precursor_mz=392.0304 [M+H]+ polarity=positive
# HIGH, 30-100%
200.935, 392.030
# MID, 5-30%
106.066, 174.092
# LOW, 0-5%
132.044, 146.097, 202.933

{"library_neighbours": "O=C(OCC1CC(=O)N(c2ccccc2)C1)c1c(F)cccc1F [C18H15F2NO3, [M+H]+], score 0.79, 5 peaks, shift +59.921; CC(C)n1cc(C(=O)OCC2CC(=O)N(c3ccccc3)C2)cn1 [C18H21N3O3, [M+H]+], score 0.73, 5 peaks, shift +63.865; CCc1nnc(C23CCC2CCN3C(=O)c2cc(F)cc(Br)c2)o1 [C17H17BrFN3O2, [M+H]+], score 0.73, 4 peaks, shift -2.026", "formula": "C18H15BrFNO3", "precursor_ion": "C18H16BrFNO3+", "fragments": "200.935 C7H3BrFO+, 174.092 C11H12NO+, 146.097 C10H12N+, 106.066 C7H8N+", "groups": "ester, lactam, benzene ring, aryl fluoride, aryl bromide", "smiles": "Brc1c(F)cccc1C(=O)OCC1CC(=O)N(c2ccccc2)C1", "instrument": "Bruker timsTOF Pro 2", "collision_energy": "20 eV", "ccs": "175.2"}
